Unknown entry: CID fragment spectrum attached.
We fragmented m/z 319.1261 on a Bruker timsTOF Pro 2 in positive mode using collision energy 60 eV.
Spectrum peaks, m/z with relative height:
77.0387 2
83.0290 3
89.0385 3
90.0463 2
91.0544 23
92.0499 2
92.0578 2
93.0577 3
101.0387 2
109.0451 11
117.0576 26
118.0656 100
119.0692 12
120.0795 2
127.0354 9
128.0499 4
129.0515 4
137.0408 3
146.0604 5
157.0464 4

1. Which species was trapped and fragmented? [M+H]+
2. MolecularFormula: C17H16F2N2O2
3. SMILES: O=C(NCCc1c(F)cc(O)cc1F)C1CC1c1cccnc1
